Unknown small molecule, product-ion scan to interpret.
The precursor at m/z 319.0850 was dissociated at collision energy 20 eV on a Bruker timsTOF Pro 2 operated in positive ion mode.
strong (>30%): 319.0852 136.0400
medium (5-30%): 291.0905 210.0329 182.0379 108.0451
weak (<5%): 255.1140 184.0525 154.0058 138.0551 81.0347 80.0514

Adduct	[M+H]+
Formula	C16H15ClN2O3
Smiles	CC1CN(C(=O)c2ocnc2C2CC2)c2cccc(Cl)c2O1
